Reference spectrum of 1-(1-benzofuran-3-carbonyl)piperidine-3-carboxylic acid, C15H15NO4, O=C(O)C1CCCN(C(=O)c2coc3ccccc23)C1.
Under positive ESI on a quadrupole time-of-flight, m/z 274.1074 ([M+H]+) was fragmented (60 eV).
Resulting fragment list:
89.039	100	C7H5+
117.034	13	C8H5O+
145.029	90	C9H5O2+
CCS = 157.1
